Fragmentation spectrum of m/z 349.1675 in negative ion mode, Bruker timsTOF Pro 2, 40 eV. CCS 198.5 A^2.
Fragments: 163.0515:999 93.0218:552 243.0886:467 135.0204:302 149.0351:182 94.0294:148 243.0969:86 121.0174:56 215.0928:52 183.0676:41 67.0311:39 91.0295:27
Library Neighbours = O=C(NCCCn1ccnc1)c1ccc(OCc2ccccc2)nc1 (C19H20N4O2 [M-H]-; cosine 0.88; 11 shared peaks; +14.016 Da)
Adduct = [M-H]-
Candidate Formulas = C14H27ClF4N2O (-0.1 ppm), C20H22N4O2 (+1.4 ppm), C12H26F4N4OS (-4.5 ppm), C18H21F3N4 (+8.4 ppm); 47 CHNOPSFCl formulas within 10 ppm
Formula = C20H22N4O2
Groups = amide, benzene ring, pyridine, pyrazole
Smiles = CC(Oc1ccc(C(=O)NCCCn2cccn2)cn1)c1ccccc1
